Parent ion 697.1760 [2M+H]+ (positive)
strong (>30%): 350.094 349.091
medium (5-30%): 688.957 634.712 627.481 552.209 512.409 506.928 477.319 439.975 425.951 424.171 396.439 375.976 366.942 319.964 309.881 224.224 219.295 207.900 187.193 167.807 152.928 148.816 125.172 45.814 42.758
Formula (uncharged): C15H16ClF3N2O2
Instrument: Bruker timsTOF Pro 2
Energy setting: 20 eV
CCS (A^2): 230.2
